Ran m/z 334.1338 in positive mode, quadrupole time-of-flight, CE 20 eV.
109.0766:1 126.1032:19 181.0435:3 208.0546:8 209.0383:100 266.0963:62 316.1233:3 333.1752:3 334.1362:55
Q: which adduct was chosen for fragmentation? [M+H]+. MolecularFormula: C15H19N5O2S. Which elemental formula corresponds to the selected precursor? C15H20N5O2S+. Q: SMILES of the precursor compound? CC(Cn1cccn1)NC(=O)Cc1csc(N2CCCC2=O)n1.
